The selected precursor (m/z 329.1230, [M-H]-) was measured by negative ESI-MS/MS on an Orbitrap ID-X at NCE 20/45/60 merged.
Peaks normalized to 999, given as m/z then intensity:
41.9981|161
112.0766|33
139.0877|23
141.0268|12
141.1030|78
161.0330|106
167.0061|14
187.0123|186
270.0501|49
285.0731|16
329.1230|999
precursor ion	C14H16F3N4O2-
fragments	187.0123 C7H2F3N2O-; 161.0330 C6H4F3N2-; 41.9981 CNO-
diagnostic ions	41.9981 = cyanate
formula	C14H17F3N4O2
rdbe	7
smiles	c1cc(C(F)(F)F)ncc1NC(=O)N1CCNC(=O)C1C(C)C
